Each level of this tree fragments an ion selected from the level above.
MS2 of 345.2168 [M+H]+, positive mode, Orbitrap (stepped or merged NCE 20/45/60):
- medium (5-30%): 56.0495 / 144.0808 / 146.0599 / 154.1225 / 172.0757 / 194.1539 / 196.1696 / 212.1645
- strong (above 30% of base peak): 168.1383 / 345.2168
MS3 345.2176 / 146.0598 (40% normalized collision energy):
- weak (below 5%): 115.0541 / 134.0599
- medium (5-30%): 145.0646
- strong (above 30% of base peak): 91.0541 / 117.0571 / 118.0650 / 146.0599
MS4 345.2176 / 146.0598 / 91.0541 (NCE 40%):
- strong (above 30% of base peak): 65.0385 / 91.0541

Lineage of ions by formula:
C20H29N2O3+, minus C11H21NO2 gives C9H8NO+, minus C2HNO gives C7H7+
Formula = C20H28N2O3
Smiles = c12cc(OCC(O)CN3CCC4(CCOCC4)CC3)ccc1cc[nH]2
